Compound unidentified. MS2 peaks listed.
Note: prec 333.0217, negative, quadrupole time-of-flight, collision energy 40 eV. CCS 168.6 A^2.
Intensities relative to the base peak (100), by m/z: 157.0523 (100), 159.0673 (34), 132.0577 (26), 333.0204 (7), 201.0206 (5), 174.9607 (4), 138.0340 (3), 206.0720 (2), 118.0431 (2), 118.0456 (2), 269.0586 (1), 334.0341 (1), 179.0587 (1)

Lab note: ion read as [M-H]-, so M = 333.0217 + 1.0073 = 334.0290 Da.
Elemental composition C14H11ClN4O2S (-0.4 ppm, RDBE 11), picked from 113 formulas within 10 ppm.
Taking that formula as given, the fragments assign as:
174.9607 C6H4ClO2S-, loss of C8H6N4
159.0673 C8H7N4-, loss of C6H3ClO2S
157.0523 C8H5N4-, loss of C6H5ClO2S
Putative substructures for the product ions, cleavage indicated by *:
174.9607 *S(=O)(=O)c1ccccc1Cl
159.0673 *Nc1cccnc1-n1cccn1
157.0523 *Nc1cccnc1-n1cccn1
We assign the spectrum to 2-chloro-N-[2-(1H-pyrazol-1-yl)pyridin-3-yl]benzene-1-sulfonamide, formula C14H11ClN4O2S, SMILES n1(-c2ncccc2NS(=O)(=O)c2ccccc2Cl)cccn1.
